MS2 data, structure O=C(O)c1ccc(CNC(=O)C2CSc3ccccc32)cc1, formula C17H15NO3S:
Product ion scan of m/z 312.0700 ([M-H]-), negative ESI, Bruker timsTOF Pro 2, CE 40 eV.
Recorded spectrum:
106.066; 0.04
131.038; 0.02
133.011; 0.05
135.027; 1.00
158.006; 0.03
160.022; 0.14
178.034; 0.14
224.067; 0.05
225.074; 0.07
268.080; 0.05
Ion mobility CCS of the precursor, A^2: 184.2
